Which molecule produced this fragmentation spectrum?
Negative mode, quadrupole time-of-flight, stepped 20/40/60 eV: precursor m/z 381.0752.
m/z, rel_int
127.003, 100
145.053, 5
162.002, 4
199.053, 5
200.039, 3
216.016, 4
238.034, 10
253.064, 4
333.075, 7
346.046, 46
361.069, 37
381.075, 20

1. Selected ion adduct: [M-H]-
2. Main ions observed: 361.069 C17H17N2O3S2-; 346.046 C16H14N2O3S2-; 127.003 C6H4FS-
3. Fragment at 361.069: C17H17N2O3S2-
4. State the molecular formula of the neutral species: C17H19FN2O3S2
5. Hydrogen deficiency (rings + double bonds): 9
6. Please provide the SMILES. CC(Sc1ccccc1F)C(=O)Nc1cccc(S(=O)(=O)N(C)C)c1
